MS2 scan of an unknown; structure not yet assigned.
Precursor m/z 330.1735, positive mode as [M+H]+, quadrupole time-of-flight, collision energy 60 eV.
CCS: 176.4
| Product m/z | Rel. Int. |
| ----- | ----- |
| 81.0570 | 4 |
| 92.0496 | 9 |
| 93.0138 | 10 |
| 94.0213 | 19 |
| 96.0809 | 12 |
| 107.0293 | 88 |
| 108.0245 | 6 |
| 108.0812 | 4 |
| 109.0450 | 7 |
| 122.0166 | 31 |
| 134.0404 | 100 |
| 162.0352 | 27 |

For [M+H]+ the neutral molecule weighs 330.1735 - 1.0073 = 329.1662.
Exam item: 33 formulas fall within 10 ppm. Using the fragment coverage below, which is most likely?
C14H21F2N5O2 -0.3 ppm, 92%
C15H25FN3O2P -1.9 ppm, 92%
C17H20FN5O +3.1 ppm, 100%
C14H24FN5OS -7.1 ppm, 92%
The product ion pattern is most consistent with C17H20FN5O (mass error +3.1 ppm, RDBE 10).
Which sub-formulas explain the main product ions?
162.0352 C9H5FNO+, loss of C8H16N4
134.0404 C8H5FN+, loss of C9H16N4O
109.0450 C7H6F+, loss of C10H15N5O; fluorobenzyl
108.0245 C6H3FN+, loss of C11H18N4O
107.0293 C7H4F+, loss of C10H17N5O
96.0809 C6H10N+, loss of C11H11FN4O
94.0213 C6H3F+, loss of C11H18N5O
93.0138 C6H2F+, loss of C11H19N5O
92.0496 C6H6N+, loss of C11H15FN4O
We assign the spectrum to rac-1-{3-[(3aR,6aS)-3a,5-dimethyl-octahydropyrrolo[3,4-c]pyrrole-2-carbonyl]-4-fluorophenyl}-1H-1,2,3-triazole, formula C17H20FN5O, SMILES c1cc(F)c(C(=O)N2CC3CN(C)CC3(C)C2)cc1-n1ccnn1.
